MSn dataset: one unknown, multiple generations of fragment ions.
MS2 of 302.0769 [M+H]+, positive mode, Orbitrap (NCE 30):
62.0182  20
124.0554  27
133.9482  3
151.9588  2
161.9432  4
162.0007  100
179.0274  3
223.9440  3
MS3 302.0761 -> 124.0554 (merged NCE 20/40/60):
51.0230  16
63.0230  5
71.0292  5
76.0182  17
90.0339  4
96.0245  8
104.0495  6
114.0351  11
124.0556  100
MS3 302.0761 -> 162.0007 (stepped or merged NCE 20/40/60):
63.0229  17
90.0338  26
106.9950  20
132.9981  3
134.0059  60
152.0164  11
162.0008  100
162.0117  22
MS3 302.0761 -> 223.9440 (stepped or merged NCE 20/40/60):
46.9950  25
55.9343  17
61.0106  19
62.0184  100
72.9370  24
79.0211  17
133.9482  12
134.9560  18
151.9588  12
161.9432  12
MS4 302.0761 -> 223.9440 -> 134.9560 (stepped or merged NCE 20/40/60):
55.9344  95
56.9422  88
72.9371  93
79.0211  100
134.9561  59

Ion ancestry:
C15H13FN3OS+ -(C8H6N2OS)-> C7H7FN+
C15H13FN3OS+ -(C7H9FN2)-> C8H4NOS+
{"formula": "C15H12FN3OS", "name": "N-[(1R)-1-(3-fluoropyridin-2-yl)ethyl]-1,3-benzothiazole-6-carboxamide", "smiles": "CC(NC(=O)c1ccc2ncsc2c1)c1ncccc1F"}
